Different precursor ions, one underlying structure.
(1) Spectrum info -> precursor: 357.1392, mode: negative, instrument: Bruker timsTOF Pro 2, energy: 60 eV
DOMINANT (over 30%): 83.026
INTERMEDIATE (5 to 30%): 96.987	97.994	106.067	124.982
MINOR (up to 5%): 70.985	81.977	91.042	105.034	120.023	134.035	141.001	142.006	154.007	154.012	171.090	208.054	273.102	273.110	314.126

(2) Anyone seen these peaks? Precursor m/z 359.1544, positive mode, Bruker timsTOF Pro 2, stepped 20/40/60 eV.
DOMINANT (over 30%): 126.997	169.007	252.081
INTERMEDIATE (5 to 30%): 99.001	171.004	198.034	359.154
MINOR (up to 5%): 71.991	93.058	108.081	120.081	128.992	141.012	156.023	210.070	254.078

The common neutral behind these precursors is 358.1465 from 357.1392 as [M-H]-, 358.1471 from 359.1544 as [M+H]+.
Q: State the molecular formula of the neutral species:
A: C18H22N4O2S
Q: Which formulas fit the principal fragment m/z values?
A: from the [M+H]+ precursor, 252.081 C11H14N3O2S+; 210.070 C9H12N3OS+; 169.007 C6H5N2O2S+; 126.997 C4H3N2OS+; 99.001 C3H3N2S+
Q: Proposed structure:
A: CN(c1ccccc1)C1CCN(C(=O)c2csc(NC(C)=O)n2)CC1
